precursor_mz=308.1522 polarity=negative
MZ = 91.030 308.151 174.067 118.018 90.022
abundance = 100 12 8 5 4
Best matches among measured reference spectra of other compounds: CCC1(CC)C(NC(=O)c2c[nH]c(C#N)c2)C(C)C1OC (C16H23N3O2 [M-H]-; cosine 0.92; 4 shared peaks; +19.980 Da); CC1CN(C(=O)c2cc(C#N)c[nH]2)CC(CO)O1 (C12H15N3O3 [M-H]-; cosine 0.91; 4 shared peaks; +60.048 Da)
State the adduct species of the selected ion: [M-H]-
What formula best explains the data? C17H19N5O
Precursor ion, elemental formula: C17H18N5O-
Structure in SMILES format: CN1CCC(CNC(=O)c2c[nH]c(C#N)c2)C1c1cccnc1
Which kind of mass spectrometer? Bruker timsTOF Pro 2
Collision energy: 40 eV
CCS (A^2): 179.5
